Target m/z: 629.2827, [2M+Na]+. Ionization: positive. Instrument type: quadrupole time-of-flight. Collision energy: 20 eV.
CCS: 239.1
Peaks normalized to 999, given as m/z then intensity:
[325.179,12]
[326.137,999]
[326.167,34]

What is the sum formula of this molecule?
C17H21NO4
